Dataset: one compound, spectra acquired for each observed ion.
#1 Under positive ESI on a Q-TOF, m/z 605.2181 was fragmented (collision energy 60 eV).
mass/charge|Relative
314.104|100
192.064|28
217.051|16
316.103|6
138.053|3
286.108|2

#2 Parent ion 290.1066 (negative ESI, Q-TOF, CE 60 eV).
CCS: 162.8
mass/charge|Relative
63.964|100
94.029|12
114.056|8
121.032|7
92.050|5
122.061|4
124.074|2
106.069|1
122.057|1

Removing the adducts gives 291.1144 from 605.2181 as [2M+Na]+; 291.1139 from 290.1066 as [M-H]-.
1. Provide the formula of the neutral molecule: C12H21NO5S
2. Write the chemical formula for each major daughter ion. from the [M-H]- precursor, 121.032 C4H9O2S-, 114.056 C5H8NO2-, 94.029 C5H4NO-, 92.050 C6H6N-, 63.964 O2S-
3. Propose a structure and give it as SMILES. CC(C)CS(=O)(=O)CCC(=O)N1CCCC1C(=O)O
